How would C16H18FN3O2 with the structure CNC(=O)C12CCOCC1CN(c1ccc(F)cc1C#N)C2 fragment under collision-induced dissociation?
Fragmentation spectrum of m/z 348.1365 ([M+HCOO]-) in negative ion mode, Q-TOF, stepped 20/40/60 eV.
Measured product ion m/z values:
> 30 %: m/z 302.1318
5–30 %: m/z 135.0358 154.0873 215.1000 227.0991 245.1086
≤ 5 %: m/z 97.0662 136.0758
